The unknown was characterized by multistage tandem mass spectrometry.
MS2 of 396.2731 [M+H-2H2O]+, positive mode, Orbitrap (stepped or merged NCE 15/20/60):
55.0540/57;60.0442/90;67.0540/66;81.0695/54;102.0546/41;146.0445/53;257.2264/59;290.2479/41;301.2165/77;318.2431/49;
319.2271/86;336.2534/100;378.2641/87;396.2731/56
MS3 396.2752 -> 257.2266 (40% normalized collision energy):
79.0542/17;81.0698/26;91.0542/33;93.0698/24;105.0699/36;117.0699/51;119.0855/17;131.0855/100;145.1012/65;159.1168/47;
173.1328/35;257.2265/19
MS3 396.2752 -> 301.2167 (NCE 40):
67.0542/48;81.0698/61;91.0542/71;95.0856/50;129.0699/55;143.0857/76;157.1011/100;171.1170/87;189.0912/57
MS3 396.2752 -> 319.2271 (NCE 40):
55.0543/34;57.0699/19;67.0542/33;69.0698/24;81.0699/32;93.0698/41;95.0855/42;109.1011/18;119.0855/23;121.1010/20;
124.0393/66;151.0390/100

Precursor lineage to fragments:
C22H38NO5+ -(C2H9NO3)-> C20H29O2+
C22H38NO5+ -(C2H7NO2)-> C20H31O3+
Q: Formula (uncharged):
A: C22H41NO7
Q: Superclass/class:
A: Fatty Acyls / Fatty acids and conjugates
Q: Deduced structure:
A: CCCCCCC(O)CCCCCCC=CC(O)C(OC(C)=O)C(O)C(N)C(=O)O
Q: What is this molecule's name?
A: Fumifungin
